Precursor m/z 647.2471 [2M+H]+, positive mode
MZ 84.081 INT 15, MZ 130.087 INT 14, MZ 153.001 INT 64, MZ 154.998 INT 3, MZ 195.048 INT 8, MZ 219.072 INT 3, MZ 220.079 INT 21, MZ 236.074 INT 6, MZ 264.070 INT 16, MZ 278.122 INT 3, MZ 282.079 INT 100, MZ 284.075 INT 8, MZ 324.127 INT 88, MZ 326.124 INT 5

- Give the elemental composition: C16H21NO4S
- What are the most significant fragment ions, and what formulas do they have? 324.127 C16H22NO4S+, 282.079 C13H16NO4S+, 153.001 C7H5O2S+
- Diagnostic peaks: 84.081 = tetrahydropyridinium (piperidine type)
- Candidate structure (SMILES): CC(C)S(=O)c1ccc(C(=O)N2CCCCC2C(=O)O)cc1
- Instrument: Bruker timsTOF Pro 2
- Collision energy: 40 eV
- Collision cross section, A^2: 245.7
